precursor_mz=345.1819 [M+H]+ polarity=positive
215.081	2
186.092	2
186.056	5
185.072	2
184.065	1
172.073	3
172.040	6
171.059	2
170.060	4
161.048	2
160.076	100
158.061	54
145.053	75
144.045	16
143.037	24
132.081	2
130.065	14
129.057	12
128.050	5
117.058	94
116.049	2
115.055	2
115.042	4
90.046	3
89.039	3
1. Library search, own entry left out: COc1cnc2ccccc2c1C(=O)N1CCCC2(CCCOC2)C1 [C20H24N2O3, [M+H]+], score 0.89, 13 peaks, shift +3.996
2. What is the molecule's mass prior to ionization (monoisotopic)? 344.1736
3. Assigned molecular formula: C19H24N2O4
4. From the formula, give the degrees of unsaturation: 9
5. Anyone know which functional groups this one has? amide, methoxy, benzene ring, pyridine, morpholine
6. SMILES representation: COCC1CN(C(=O)c2c(OC)cnc3ccccc23)CC(C)(C)O1
7. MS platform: Bruker timsTOF Pro 2
8. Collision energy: 60 eV
9. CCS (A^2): 183.1
